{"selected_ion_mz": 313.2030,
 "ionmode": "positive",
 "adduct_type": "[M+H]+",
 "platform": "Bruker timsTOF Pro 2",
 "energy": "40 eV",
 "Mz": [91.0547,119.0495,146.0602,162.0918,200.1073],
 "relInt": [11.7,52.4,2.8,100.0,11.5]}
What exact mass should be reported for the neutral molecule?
312.1950
Annotated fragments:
200.1073 C13H14NO+; 162.0918 C10H12NO+; 119.0495 C8H7O+; 91.0547 C7H7+
m/z 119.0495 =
C8H7O+
What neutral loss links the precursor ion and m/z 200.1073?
C5H11N3
Formula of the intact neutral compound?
C18H24N4O
Predicted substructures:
amide, tertiary amine, benzene ring, piperidine, pyrazole
Molecular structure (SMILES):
CN(C)Cc1ccccc1C(=O)N1CCCC(n2cccn2)C1
